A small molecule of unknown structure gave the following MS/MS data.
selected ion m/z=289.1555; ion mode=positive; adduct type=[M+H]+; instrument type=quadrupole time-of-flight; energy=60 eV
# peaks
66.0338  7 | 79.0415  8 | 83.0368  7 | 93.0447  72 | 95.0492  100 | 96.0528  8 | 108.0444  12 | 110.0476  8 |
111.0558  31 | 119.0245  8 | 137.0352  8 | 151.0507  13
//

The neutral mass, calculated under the [M+H]+ assumption, is 289.1555 - 1.0073 = 288.1482 Da.
21 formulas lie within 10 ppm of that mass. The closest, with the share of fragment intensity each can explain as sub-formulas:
C16H20N2O3 +2.9 ppm, 97%
C11H21ClN6O +5.9 ppm, 94%
C10H21N6O2P +6.5 ppm, 94%
C16H20N2O3 was retained as the molecular formula: +2.9 ppm, RDBE 8, best fragment agreement.
With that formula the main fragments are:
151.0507 C7H7N2O2+, loss of C9H14O
111.0558 C5H7N2O+, loss of C11H14O2
108.0444 C6H6NO+, loss of C10H15NO2
95.0492 C6H7O+, loss of C10H14N2O2
93.0447 C5H5N2+, loss of C11H16O3
The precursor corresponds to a C16H20N2O3 species with structure CCCn1cc(NC(=O)CCc2ccc(C)o2)ccc1=O.
